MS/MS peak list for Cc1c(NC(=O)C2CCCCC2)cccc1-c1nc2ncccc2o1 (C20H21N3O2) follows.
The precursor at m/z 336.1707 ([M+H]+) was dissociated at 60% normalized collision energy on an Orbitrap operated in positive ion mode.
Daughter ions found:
Intense (>30%) at m/z 196.0870 [C12H10N3+], 226.0978 [C13H12N3O+], 227.0816, 336.1706 [C20H22N3O2+].
Moderate (5-30%) at m/z 55.0542 [C4H7+], 83.0854 [C6H11+], 185.0709, 197.0946 [C12H11N3+], 199.0865, 224.0825 [C13H10N3O+], 225.0901, 318.1602 [C20H20N3O+].
